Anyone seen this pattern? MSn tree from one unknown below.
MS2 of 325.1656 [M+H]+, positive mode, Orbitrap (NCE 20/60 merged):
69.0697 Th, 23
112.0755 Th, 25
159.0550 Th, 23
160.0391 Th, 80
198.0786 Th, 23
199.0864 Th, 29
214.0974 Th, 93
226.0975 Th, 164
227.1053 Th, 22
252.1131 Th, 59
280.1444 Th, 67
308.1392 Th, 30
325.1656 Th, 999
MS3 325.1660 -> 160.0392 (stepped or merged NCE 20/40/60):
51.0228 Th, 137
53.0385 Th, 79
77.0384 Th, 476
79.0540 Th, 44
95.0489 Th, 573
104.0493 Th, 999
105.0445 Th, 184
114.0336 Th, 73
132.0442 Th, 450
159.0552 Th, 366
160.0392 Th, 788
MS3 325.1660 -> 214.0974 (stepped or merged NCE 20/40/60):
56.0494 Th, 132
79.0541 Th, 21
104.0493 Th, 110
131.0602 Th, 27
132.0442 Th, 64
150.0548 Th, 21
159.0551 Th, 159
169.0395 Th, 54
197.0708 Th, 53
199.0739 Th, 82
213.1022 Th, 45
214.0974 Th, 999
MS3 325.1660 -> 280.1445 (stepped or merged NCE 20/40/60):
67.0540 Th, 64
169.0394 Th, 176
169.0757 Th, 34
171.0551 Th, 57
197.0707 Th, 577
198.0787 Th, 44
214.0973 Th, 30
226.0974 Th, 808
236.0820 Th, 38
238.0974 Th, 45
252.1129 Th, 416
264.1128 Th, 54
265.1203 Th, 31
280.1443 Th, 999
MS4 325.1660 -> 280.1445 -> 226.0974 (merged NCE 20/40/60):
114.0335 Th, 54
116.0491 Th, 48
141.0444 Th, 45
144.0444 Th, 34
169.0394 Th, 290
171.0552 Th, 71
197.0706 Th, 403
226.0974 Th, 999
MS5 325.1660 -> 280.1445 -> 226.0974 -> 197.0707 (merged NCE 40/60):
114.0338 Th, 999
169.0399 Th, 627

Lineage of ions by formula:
C18H21N4O2+ -(C6H9NO)-> C12H12N3O+
C18H21N4O2+ -(CH3NO)-> C17H18N3O+ -(C4H6)-> C13H12N3O+ -(CH3N)-> C12H9N2O+
FORMULA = C18H20N4O2
SMILES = CCc1nc(N2CCC(C(N)=O)CC2)c2oc3ccccc3c2n1
